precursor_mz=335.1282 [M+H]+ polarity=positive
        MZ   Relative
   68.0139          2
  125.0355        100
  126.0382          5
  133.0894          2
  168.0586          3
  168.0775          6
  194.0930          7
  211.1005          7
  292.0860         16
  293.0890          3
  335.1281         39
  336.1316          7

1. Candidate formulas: C16H19ClN4O2 (+3.8 ppm), C14H15FN6O3 (+5.9 ppm), C19H15FN4O (-6.2 ppm), C9H15F5N6O2 (+9.8 ppm); 76 CHNOPSFCl formulas within 10 ppm
2. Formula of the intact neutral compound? C16H19ClN4O2
3. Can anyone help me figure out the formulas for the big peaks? 292.0860 C14H15ClN3O2+; 194.0930 C9H12N3O2+; 125.0355 C5H5N2O2+
4. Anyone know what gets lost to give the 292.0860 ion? C2H5N
5. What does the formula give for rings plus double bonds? 9
6. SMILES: Cc1c(Cl)cccc1N1CCN(C(=O)c2cc(O)n(C)n2)CC1
7. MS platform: Bruker timsTOF Pro 2
8. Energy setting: stepped 20/40/60 eV
